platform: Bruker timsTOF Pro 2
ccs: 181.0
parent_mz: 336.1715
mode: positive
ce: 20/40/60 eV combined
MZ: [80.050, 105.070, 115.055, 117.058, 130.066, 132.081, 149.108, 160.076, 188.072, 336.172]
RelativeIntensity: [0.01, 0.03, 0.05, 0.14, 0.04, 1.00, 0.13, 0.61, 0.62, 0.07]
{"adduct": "[M+H]+", "neutral_mass": "335.1634", "formula": "C20H21N3O2", "smiles": "O=C1CCc2ccccc2N1CC(=O)N1CCCC1c1cccnc1", "name": "1-{2-oxo-2-[2-(pyridin-3-yl)pyrrolidin-1-yl]ethyl}-1,2,3,4-tetrahydroquinolin-2-one"}
